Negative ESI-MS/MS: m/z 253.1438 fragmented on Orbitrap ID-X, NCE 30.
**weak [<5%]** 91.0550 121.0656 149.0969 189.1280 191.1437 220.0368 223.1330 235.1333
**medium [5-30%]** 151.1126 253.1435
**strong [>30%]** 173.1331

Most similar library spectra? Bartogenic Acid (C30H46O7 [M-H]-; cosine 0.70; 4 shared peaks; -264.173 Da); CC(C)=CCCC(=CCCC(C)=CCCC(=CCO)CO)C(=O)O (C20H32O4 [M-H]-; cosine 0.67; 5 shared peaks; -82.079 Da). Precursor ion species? [M-H]-. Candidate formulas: C9H23ClN4O2 (+0.5 ppm), C12H24F2OS (-2.0 ppm), C15H23FS (+2.5 ppm), C14H22O4 (-2.9 ppm); 6 CHNOPSFCl formulas within 5 ppm. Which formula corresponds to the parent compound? C14H22O4. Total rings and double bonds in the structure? 4. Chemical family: Monoterpenoids. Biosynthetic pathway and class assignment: Terpenoids > Sesquiterpenoids. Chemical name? Gliocladic acid. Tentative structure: OC(=O)C(=CC1C=C(CO)CCC1C(C)C)CO. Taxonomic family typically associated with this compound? Hypocreaceae.
